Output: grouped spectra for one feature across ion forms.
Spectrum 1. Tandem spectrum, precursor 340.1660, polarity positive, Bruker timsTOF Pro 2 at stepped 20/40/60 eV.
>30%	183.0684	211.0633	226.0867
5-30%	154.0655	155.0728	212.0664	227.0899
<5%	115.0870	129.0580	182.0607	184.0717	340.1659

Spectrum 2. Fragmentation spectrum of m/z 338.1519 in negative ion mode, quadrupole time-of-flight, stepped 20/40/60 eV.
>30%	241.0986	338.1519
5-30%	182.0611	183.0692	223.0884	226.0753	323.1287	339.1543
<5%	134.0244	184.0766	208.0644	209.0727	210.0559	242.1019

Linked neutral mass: 339.1587 from 340.1660 as [M+H]+; 339.1592 from 338.1519 as [M-H]-
{"formula": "C19H21N3O3", "fragments": "from the [M+H]+ precursor, 226.0867 C14H12NO2+; 211.0633 C13H9NO2+; 183.0684 C12H9NO+; 155.0728 C11H9N+; 154.0655 C11H8N+", "smiles": "O(C)c1ccccc1Nc1ccccc1C(=O)N1CCC(C(N)=O)C1", "name": "1-{2-[(2-methoxyphenyl)amino]benzoyl}pyrrolidine-3-carboxamide"}
